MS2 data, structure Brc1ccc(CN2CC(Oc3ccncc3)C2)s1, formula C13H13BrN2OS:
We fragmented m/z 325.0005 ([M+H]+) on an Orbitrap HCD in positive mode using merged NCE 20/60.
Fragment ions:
- >30%: 174.9213
- 5-30%: 96.0026 229.9635 269.9584
